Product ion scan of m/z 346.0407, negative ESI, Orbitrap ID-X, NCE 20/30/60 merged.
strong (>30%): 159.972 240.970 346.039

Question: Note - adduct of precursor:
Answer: [M-H]-
Question: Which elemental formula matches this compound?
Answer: C18H15Cl2NO2
Question: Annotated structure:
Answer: CC(c1ccccc1)C1CC(=O)N(c2ccc(Cl)c(Cl)c2)C1=O
